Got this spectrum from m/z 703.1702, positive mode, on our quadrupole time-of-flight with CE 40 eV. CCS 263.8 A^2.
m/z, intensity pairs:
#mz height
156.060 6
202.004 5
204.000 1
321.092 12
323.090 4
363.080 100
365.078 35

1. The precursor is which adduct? [2M+Na]+
2. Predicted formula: C15H15ClF2N4O
